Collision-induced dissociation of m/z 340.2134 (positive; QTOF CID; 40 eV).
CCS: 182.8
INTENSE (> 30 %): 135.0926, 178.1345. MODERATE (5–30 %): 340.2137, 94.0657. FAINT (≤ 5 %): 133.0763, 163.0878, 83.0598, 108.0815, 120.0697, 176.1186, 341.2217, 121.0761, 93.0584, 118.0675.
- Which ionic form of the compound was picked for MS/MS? [M+H]+
- Best-matching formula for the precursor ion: C19H26N5O+
- Which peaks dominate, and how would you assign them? 178.1345 C10H16N3+, 163.0878 C9H11N2O+, 135.0926 C8H11N2+, 133.0763 C8H9N2+, 94.0657 C6H8N+
- Determine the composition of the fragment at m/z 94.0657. C6H8N+
- Which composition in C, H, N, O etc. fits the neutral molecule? C19H25N5O
- Which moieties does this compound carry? amide; aniline nitrogen; pyridine; piperazine; pyrazole
- What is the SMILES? Cc1ccncc1N1CCN(C(=O)C2CCc3cnn(C)c3C2)CC1
